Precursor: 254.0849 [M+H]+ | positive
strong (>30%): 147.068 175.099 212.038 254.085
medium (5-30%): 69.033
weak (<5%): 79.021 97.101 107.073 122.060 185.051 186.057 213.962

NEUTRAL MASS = 253.0773
CANDIDATE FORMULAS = C12H15NO3S (+1.4 ppm), C10H17F2NS2 (+2.3 ppm), C7H10F3N5O2 (-4.1 ppm), C7H16ClN5OS (+4.8 ppm), C13H8FN5 (+4.9 ppm); 8 CHNOPSFCl formulas within 5 ppm
FORMULA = C12H15NO3S
SMILES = CN(C(=O)C1CC1)c1ccc(S(C)(=O)=O)cc1
INSTRUMENT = Orbitrap ID-X
COLLISION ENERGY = NCE 20%
